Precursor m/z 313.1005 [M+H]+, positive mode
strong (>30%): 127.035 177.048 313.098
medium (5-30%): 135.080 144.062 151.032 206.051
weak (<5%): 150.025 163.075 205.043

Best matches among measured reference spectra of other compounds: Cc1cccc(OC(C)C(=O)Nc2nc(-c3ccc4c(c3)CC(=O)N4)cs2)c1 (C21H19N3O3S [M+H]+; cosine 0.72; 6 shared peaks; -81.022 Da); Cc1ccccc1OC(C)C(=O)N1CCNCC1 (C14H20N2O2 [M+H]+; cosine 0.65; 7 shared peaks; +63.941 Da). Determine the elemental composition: C17H16N2O2S. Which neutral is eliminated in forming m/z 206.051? C7H7O. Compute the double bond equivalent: 11. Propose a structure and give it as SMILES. Cc1ccccc1OC(C)C(=O)Nc1nc2ccccc2s1. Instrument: Orbitrap ID-X. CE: 20% (normalized).
